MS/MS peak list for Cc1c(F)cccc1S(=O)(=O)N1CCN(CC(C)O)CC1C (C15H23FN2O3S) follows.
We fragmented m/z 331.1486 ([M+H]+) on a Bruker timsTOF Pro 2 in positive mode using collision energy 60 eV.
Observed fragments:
pk 70.0655 28 / pk 72.0814 14 / pk 84.0812 35 / pk 97.0767 6 / pk 98.0841 93 / pk 102.0916 16 / pk 109.0451 12 / pk 113.1076 100
